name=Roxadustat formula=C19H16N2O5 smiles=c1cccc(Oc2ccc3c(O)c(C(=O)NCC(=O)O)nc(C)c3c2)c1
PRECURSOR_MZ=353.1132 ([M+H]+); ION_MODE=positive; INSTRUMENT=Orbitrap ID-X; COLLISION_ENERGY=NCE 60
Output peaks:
strong (>30%): 195.080 222.091 [C15H12NO+]
medium (5-30%): 65.038 [C5H5+] 116.049 129.057 [C9H7N+] 167.085 181.064 194.096 [C14H12N+] 207.080 250.086 [C16H12NO2+]
weak (<5%): 93.033 [C6H5O+] 102.046 111.044 152.062 178.077 179.085 206.060 [C14H8NO+] 234.091 [C16H12NO+] 237.078 [C15H11NO2+] 252.102 [C16H14NO2+]
